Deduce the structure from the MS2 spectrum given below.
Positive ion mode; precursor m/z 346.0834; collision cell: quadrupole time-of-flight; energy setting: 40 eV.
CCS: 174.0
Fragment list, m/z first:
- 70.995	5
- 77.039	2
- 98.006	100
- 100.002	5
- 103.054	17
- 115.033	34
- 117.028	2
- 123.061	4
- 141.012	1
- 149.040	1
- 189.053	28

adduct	[M+H]+
neutral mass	345.0759
fragments	189.053 C9H8F3O+; 115.033 C4H7N2S+; 98.006 C4H4NS+
formula	C14H14F3N3O2S
groups	urea; benzene ring; thiazole; trifluoromethyl
smiles	c1cc(C(C)NC(=O)NCc2cscn2)ccc1OC(F)(F)F
